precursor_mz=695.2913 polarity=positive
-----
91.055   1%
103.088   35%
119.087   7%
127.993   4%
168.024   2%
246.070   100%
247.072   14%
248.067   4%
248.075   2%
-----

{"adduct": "[2M+H]+", "formula": "C16H21N5O2S", "precursor_ion": "C32H43N10O4S2+", "fragments": "246.070 C12H12N3OS+, 119.087 C9H11+, 103.088 C4H11N2O+", "smiles": "CCNC(=O)CNC(=O)Nc1nnc(C(C)(C)c2ccccc2)s1", "name": "N-ethyl-2-({[5-(2-phenylpropan-2-yl)-1,3,4-thiadiazol-2-yl]carbamoyl}amino)acetamide", "instrument": "Bruker timsTOF Pro 2", "collision_energy": "60 eV", "ccs": "297.6"}
